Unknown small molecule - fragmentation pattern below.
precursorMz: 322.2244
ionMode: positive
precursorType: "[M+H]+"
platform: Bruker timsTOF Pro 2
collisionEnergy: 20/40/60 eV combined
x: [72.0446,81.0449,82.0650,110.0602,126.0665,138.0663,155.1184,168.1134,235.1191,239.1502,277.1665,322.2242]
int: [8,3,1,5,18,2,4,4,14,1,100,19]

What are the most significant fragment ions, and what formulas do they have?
277.1665 C14H21N4O2+, 235.1191 C11H15N4O2+, 126.0665 C5H8N3O+, 110.0602 C6H8NO+, 72.0446 C3H6NO+
Detected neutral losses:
C2H7N (dimethylamine or ethylamine) to 277.1665
Give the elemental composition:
C16H27N5O2
In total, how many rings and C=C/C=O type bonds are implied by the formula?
6
Can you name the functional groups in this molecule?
urea; piperidine
Substance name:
N,N-dimethyl-3-{4-[methyl(propan-2-yl)amino]-6-oxo-1,6-dihydropyridazin-1-yl}piperidine-1-carboxamide
What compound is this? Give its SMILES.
CC(C)N(C)c1cnn(C2CCCN(C(=O)N(C)C)C2)c(=O)c1
